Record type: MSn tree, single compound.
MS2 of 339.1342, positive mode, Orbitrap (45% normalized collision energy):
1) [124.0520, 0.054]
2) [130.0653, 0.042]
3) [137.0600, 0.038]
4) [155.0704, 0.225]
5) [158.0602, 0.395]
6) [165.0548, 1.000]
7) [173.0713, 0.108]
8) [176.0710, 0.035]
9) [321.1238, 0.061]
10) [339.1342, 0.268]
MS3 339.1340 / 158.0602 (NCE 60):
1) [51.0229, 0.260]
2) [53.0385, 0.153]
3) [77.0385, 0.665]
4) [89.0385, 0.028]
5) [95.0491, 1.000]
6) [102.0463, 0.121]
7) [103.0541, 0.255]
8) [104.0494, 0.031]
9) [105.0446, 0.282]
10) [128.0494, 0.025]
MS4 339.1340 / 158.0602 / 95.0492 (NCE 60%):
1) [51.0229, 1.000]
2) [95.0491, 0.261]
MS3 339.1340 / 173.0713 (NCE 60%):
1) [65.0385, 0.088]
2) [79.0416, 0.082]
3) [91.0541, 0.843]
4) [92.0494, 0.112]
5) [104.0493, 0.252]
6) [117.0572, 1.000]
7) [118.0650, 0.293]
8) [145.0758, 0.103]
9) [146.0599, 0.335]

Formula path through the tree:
C19H19N2O4+, minus C9H11NO3 gives C10H8NO+, minus C4HN gives C6H7O+
C19H19N2O4+, minus C9H10O3 gives C10H9N2O+
How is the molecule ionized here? [M+H]+. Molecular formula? C19H18N2O4. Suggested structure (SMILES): COc1cc(OC)cc(C(=O)NCc2cncc(-c3ccco3)c2)c1.
